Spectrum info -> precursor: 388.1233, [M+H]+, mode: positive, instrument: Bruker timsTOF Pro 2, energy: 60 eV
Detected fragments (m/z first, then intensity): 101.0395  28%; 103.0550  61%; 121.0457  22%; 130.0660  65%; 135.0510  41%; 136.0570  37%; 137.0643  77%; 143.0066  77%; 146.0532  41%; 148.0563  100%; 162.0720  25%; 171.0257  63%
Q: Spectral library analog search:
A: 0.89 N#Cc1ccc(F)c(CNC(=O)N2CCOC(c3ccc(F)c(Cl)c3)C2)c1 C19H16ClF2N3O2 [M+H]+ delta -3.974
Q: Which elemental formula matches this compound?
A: C20H19ClFN3O2
Q: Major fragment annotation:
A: 162.0720 C10H9FN+; 148.0563 C9H7FN+; 146.0532 C10H7F+; 143.0066 C7H5ClF+; 137.0643 C8H8FN+; 136.0570 C8H7FN+; 121.0457 C8H6F+
Q: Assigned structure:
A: c1ccc(C(C)NC(=O)N2CCOC(c3ccc(F)c(Cl)c3)C2)cc1C#N
